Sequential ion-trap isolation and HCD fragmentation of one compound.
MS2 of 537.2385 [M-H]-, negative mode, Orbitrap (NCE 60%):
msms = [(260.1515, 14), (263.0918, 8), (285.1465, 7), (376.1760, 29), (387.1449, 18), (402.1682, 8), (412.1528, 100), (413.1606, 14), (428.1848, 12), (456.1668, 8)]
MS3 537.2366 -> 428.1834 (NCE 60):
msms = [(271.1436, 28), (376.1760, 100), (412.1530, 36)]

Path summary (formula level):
C28H34ClN6O3- -(C6H7NO)-> C22H27ClN5O2-
State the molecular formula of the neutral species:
C28H35ClN6O3
Deduced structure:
COc1c(Nc2ncc(Cl)c(NC3C4C=CC(C4)C3C(N)=O)n2)ccc2c1CCC(N1CCOCC1)CC2
